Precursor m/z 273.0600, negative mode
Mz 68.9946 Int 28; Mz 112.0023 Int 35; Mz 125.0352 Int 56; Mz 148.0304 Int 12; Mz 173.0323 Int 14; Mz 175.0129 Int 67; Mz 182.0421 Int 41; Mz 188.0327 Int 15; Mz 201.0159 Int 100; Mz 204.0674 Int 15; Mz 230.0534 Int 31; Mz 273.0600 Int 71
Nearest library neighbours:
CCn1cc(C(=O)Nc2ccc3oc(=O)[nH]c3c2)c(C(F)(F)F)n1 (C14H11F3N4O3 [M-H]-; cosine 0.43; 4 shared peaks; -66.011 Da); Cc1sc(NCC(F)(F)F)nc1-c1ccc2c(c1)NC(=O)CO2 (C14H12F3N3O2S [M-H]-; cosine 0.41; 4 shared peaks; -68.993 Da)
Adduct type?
[M-H]-
Uncharged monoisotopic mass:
274.0678
Candidate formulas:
C10H9F3N4O2 (-1.8 ppm), C13H8F2N4O (+2.4 ppm), C11H13F2N2O2P (-3.6 ppm), C8H14F3N2O3P (-7.8 ppm), C8H15FO9 (-10.0 ppm); 39 CHNOPSFCl formulas within 10 ppm
Identify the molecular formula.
C10H9F3N4O2
For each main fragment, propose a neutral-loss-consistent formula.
230.0534 C9H7F3N3O-, 125.0352 C5H5N2O2-, 68.9946 CF3-
Structure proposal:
CN1C(=O)CN(c2ccc(C(F)(F)F)nn2)CC1=O
Any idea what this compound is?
1-methyl-4-[6-(trifluoromethyl)pyridazin-3-yl]piperazine-2,6-dione
MS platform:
Bruker timsTOF Pro 2
Energy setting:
20/40/60 eV combined
CCS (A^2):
177.8
